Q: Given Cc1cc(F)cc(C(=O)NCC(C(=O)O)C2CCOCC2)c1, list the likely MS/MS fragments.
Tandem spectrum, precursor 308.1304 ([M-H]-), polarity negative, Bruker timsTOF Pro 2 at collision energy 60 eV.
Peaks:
89.040 999 C7H5-
109.046 782 C7H6F-
152.051 160
125.060 132 C7H9O2-
186.056 53 C11H8NO2-
143.071 26 C7H11O3-
